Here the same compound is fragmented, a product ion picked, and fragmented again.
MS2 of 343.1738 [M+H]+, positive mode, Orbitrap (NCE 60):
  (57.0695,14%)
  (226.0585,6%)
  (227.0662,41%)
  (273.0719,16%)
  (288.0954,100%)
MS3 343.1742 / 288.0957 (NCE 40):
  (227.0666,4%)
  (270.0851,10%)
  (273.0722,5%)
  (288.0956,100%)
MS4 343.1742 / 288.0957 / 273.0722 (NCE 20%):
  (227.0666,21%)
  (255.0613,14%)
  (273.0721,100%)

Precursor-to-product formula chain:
C16H22F3N4O+, minus CH10FN gives C15H12F2N3O+, minus CH3 gives C14H9F2N3O+
Determine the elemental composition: C16H21F3N4O
Candidate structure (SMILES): CC(C)CNC(=O)c1cc2nc(C(C)(C)C)cc(C(F)(F)F)n2n1
